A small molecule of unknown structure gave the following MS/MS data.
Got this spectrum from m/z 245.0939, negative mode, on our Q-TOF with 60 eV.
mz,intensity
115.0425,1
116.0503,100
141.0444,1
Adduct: [M-H]-
Formula: C13H14N2O3
Smiles: CN(CCC(=O)O)C(=O)c1ccc(CC#N)cc1
